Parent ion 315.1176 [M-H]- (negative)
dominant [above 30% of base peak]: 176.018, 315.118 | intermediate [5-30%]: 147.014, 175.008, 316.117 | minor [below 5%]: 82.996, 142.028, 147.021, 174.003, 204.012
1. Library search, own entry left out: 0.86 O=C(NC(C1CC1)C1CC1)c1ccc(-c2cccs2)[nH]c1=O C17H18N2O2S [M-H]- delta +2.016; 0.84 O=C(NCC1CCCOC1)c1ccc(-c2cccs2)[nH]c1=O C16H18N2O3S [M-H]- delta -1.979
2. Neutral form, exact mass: 316.1245
3. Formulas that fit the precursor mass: C15H14F2N6 (+0.2 ppm), C17H20N2O2S (+1.0 ppm), C15H25O3PS (-4.2 ppm), C19H21ClO2 (+5.9 ppm); 51 CHNOPSFCl formulas within 10 ppm
4. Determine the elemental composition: C17H20N2O2S
5. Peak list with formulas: 176.018 C9H6NOS-; 175.008 C9H5NOS-; 147.014 C8H5NS-; 82.996 C4H3S-
6. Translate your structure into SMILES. CCC1CCCCN1C(=O)c1ccc(-c2cccs2)[nH]c1=O
7. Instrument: Bruker timsTOF Pro 2
8. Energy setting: 40 eV
9. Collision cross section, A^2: 179.4
